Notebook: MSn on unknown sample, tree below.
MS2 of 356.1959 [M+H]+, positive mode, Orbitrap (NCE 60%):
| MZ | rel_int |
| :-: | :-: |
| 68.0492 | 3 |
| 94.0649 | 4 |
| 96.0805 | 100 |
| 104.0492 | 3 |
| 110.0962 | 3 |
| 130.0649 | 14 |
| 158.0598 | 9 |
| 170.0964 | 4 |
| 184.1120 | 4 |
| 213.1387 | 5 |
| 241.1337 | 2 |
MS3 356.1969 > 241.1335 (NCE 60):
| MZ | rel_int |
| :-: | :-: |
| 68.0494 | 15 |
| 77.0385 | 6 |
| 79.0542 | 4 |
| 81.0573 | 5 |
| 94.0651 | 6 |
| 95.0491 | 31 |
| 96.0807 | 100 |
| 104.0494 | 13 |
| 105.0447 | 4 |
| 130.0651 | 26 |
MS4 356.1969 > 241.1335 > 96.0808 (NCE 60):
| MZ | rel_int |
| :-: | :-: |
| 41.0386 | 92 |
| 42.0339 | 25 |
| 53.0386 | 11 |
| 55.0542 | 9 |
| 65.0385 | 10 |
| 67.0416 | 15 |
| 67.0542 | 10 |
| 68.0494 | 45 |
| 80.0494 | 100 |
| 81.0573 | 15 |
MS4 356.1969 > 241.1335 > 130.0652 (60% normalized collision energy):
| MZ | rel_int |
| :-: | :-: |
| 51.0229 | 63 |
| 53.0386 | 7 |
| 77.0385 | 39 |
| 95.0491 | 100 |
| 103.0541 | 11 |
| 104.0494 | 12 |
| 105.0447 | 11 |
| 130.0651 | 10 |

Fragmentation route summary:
C20H26N3O3+ -(C5H9NO2)-> C15H17N2O+ -(C9H7NO)-> C6H10N+
C20H26N3O3+ -(C5H9NO2)-> C15H17N2O+ -(C6H9NO)-> C9H8N+
formula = C20H25N3O3
smiles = O=C(C1CCCCN1Cc1cc(-c2ccccc2)no1)N1CCOCC1
